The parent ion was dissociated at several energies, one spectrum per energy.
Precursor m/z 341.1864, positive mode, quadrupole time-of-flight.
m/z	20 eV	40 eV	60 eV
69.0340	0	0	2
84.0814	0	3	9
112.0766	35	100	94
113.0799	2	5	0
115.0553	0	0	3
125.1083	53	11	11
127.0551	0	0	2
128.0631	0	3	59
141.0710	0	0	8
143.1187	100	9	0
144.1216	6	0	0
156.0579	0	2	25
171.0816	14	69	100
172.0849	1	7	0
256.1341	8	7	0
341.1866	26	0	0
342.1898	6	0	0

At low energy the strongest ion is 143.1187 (C7H15N2O+), but at high energy 171.0816 (C12H11O+) outgrows it.
Adduct: [M+H]+
Fragments: 171.0816 C12H11O+; 156.0579 C11H8O+; 143.1187 C7H15N2O+; 128.0631 C10H8+; 125.1083 C7H13N2+; 112.0766 C6H10NO+
Formula: C20H24N2O3
Smiles: COc1ccc2cccc(CC(=O)N(C)CCN3CCCC3=O)c2c1
